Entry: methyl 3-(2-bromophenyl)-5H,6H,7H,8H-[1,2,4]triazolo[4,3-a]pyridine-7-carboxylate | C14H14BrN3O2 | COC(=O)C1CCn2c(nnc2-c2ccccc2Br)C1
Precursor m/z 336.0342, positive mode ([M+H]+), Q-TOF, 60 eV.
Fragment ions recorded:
78.0341 148
93.0448 45
95.0604 94
102.0339 148
103.0420 88
104.0495 113
118.0527 80
131.0603 44
154.9490 37
168.0817 96
181.9606 999
195.0786 39
196.0877 407
198.1028 60
235.9823 66
236.9895 110
249.9981 49
260.9902 40
273.9974 94
276.0137 458
